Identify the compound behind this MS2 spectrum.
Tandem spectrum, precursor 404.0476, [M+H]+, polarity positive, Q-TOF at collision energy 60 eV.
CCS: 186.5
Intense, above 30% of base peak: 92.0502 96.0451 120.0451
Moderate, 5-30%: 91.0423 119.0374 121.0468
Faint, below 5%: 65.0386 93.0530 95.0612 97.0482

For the [M+H]+ case the neutral comes to 404.0476 - 1.0073 = 403.0403 Da.
223 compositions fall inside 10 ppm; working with C18H14ClN3O4S (+2.4 ppm; RDBE 13).
Annotated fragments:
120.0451 C7H6NO+, loss of C11H9ClN2O3S
92.0502 C6H6N+, loss of C12H9ClN2O4S
91.0423 C6H5N+, loss of C12H10ClN2O4S
65.0386 C5H5+, loss of C13H10ClN3O4S
Proposed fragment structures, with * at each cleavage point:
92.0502 *Nc1cccc(*)c1
91.0423 *Nc1cccc(*)c1
The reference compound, O=C(Nc1ccncc1)c1cccc(NS(=O)(=O)c2cccc(Cl)c2O)c1, has the formula C18H14ClN3O4S.
